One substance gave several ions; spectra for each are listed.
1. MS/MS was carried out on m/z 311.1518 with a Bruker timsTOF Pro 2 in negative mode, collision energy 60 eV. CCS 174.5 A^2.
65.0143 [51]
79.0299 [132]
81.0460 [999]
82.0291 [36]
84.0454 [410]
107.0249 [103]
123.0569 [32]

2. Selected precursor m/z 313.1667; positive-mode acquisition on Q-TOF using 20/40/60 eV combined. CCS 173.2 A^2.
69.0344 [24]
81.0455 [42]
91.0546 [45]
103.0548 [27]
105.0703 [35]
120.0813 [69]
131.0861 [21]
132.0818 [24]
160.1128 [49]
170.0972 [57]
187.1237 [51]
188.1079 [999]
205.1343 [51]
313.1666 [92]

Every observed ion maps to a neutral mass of 312.1591 from 311.1518 as [M-H]-; 312.1594 from 313.1667 as [M+H]+.
Best-fit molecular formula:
C17H20N4O2
Major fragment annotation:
from the [M+H]+ precursor, 205.1343 C12H17N2O+, 188.1079 C12H14NO+, 187.1237 C12H15N2+, 170.0972 C12H12N+, 120.0813 C8H10N+
Write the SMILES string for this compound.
O=C(Cc1ccn[nH]1)NC(CN1CCCC1=O)c1ccccc1
